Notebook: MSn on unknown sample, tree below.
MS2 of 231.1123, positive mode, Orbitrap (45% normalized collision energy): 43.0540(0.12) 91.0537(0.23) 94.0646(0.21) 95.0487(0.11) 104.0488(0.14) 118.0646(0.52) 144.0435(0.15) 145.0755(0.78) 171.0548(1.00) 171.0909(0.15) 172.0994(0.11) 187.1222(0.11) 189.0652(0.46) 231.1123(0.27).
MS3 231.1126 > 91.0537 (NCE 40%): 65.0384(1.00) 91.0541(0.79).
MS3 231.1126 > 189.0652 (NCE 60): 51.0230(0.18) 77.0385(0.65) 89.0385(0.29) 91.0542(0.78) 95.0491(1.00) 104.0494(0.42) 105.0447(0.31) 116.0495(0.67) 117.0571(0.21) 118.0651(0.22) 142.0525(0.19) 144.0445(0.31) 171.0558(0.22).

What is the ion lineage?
C13H15N2O2+ -(C6H8N2O2)-> C7H7+
C13H15N2O2+ -(C3H6)-> C10H9N2O2+
1. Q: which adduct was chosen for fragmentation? [M+H]+
2. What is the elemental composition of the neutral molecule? C13H14N2O2
3. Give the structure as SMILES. Cc1cc(C)n(Cc2ccc(C(=O)O)cc2)n1
